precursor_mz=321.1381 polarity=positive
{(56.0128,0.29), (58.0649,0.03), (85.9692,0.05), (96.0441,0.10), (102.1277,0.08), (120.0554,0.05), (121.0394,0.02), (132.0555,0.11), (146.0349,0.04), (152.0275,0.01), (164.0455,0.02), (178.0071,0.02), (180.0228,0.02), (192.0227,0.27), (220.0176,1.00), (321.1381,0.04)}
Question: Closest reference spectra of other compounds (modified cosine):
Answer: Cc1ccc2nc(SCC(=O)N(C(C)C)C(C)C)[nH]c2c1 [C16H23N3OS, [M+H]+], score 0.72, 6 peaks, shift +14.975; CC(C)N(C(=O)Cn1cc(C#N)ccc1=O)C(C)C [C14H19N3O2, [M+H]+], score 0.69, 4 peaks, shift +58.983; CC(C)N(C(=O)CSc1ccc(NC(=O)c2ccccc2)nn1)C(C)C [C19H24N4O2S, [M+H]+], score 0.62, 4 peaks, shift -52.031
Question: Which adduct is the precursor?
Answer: [M+H]+
Question: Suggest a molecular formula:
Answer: C15H20N4O2S
Question: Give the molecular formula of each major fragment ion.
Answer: 220.0176 C9H6N3O2S+, 192.0227 C8H6N3OS+, 96.0441 C5H6NO+
Question: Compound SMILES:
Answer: CC(C)N(C(=O)CSc1nc(=O)n2ccccc2n1)C(C)C
Question: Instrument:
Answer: Orbitrap ID-X
Question: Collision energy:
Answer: NCE 20/30/60 merged
